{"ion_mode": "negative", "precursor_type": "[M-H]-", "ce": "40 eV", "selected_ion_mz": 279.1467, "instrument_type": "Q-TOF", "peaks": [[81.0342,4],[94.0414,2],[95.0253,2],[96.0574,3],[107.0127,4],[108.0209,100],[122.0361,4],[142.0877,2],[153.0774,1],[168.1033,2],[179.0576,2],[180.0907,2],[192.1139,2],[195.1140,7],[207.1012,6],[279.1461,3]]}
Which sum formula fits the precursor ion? C13H19N4O3-
What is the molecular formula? C13H20N4O3
Structure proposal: C1(C)OCCCC1C(=O)Nc1cnn(CC(=O)NC)c1
